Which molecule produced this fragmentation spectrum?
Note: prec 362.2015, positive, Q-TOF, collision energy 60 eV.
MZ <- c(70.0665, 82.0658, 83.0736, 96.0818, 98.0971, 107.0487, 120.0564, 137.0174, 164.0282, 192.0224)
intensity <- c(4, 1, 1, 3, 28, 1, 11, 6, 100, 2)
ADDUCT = [M+H]+
FORMULA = C18H27N5OS
RDBE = 8
SMILES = CC(C)CN(C(=O)c1cnc(-c2cnn(C)c2)s1)C1CCN(C)CC1
